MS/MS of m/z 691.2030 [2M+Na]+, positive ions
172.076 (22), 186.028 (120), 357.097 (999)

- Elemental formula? C18H14N4O3
- Formula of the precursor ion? C36H28N8NaO6+
- Annotate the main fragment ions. 186.028 C7H5N3NaO2+
- Compound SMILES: Cc1oc(-c2ccccc2)nc1Cn1c(-c2ccccn2)noc1=O
- Name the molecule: 4-[(5-methyl-2-phenyl-1,3-oxazol-4-yl)methyl]-3-(pyridin-2-yl)-4,5-dihydro-1,2,4-oxadiazol-5-one
- Instrument: Bruker timsTOF Pro 2
- Energy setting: 20/40/60 eV combined
- CCS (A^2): 247.2
